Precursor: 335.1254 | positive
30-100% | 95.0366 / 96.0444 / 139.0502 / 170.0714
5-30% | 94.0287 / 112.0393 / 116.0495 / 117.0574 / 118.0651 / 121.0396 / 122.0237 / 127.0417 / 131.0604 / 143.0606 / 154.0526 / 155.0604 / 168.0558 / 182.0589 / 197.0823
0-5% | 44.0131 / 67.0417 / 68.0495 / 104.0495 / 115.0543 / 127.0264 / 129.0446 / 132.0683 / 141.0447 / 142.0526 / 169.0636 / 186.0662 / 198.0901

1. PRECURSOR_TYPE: [M+H]+
2. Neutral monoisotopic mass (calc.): 334.1178
3. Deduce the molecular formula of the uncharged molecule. C17H14N6O2
4. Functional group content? amide; benzene ring; pyridine; pyrazole
5. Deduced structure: Cn1nc(-c2ccccc2)c2c(NC(=O)c3cncc(O)c3)[nH]nc21
6. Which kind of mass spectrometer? Orbitrap ID-X
7. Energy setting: 60% (normalized)
